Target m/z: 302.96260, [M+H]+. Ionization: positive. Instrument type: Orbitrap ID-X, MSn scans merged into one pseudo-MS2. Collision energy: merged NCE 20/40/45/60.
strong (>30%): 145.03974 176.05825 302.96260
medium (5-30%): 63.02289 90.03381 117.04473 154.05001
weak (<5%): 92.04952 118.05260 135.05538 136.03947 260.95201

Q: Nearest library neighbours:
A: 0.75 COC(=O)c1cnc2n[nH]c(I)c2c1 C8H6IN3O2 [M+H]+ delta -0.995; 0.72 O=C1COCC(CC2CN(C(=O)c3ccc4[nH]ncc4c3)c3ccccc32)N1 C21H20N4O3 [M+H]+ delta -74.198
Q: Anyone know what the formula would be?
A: C9H7IN2O2
Q: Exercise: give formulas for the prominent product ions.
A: 176.05825 C9H8N2O2+; 145.03974 C8H5N2O+; 135.05538 C7H7N2O+; 117.04473 C7H5N2+
Q: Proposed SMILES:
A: c1cc2ncc(I)n2cc1C(=O)OC
